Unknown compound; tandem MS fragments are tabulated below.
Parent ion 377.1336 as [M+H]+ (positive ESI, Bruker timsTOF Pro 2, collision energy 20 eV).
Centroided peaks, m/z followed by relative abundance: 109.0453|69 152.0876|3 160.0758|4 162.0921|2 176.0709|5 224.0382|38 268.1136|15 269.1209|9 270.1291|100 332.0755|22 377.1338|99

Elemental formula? C19H21FN2O3S. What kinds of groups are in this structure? lactam, sulfonamide, benzene ring, aryl fluoride. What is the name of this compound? N-ethyl-N-[(3-fluorophenyl)methyl]-4-(2-oxopyrrolidin-1-yl)benzene-1-sulfonamide. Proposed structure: CCN(Cc1cccc(F)c1)S(=O)(=O)c1ccc(N2CCCC2=O)cc1.
